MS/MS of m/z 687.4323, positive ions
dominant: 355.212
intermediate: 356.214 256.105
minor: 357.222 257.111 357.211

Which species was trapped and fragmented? [2M+Na]+
Molecular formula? C18H28N4O2
Notes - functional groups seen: amide; primary amine; urea; benzene ring
Annotated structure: CC(N)c1ccc(C(=O)NCCNC(=O)NC2CCCCC2)cc1
Instrument: Bruker timsTOF Pro 2
Energy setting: 60 eV
CCS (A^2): 278.4
